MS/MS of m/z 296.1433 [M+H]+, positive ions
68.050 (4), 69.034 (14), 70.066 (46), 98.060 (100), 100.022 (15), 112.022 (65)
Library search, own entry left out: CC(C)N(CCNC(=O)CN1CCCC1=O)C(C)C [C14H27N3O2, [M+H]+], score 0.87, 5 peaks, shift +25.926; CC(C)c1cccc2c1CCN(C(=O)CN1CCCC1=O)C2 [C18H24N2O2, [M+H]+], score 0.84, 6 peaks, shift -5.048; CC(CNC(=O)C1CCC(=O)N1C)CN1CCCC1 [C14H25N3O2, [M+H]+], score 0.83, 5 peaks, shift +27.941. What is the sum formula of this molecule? C14H21N3O2S. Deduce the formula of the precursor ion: C14H22N3O2S+. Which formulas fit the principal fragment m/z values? 112.022 C5H6NS+; 98.060 C5H8NO+; 70.066 C4H8N+. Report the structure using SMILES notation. CC(C)N(CCc1nccs1)C(=O)CN1CCCC1=O. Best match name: 2-(2-oxopyrrolidin-1-yl)-N-(propan-2-yl)-N-[2-(1,3-thiazol-2-yl)ethyl]acetamide. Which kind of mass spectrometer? Bruker timsTOF Pro 2. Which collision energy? 60 eV. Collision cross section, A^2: 162.1.
